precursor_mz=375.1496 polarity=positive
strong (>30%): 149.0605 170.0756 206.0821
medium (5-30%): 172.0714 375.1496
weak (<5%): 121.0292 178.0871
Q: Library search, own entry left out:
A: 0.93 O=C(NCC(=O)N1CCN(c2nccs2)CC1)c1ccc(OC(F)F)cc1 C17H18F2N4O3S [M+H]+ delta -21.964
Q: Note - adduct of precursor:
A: [M+H]+
Q: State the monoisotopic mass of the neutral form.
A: 374.1413
Q: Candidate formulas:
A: C18H22N4O3S (+2.8 ppm), C10H26N6O5S2 (+4.6 ppm), C18H19FN4O4 (+8.8 ppm), C10H21F3N8O2S (-9.9 ppm); 102 CHNOPSFCl formulas within 10 ppm
Q: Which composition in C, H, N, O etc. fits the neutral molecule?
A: C18H22N4O3S
Q: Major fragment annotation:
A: 206.0821 C11H12NO3+; 170.0756 C7H12N3S+; 149.0605 C9H9O2+
Q: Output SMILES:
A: CCOc1ccc(C(=O)NCC(=O)N2CCN(c3nccs3)CC2)cc1
Q: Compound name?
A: 4-ethoxy-N-{2-oxo-2-[4-(1,3-thiazol-2-yl)piperazin-1-yl]ethyl}benzamide
Q: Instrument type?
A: Bruker timsTOF Pro 2
Q: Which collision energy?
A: 20 eV
Q: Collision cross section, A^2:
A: 183.4
